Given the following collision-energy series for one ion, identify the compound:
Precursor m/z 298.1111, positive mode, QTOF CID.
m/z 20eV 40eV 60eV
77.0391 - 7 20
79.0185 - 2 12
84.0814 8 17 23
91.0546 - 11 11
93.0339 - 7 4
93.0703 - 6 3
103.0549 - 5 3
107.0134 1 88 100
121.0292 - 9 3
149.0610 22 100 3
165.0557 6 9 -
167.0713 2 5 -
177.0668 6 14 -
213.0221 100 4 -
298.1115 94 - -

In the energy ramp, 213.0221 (C9H9O4S+) starts as the base peak and 107.0134 (C6H3O2+) ends as it.
{"adduct": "[M+H]+", "fragments": "213.0221 C9H9O4S+, 149.0610 C9H9O2+, 107.0134 C6H3O2+, 91.0546 C7H7+, 84.0814 C5H10N+, 79.0185 C5H3O+, 77.0391 C6H5+", "formula": "C14H19NO4S", "smiles": "O=S(=O)(c1ccc2c(c1)OCCCO2)N1CCCCC1", "name": "1-(3,4-dihydro-2H-1,5-benzodioxepine-7-sulfonyl)piperidine"}
